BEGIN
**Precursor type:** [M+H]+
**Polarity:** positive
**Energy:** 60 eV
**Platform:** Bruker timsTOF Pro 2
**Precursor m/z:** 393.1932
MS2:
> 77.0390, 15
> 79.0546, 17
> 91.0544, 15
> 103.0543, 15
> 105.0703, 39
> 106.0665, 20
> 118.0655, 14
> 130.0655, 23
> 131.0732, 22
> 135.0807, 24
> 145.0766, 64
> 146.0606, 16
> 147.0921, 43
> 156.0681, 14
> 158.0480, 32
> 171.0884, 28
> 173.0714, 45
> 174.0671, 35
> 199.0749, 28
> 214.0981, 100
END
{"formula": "C22H24N4O3", "groups": "amide, methoxy, benzene ring, pyrazole", "smiles": "COc1ccccc1C(C)NC(=O)C(=O)Nc1cc(C)nn1-c1ccc(C)cc1"}
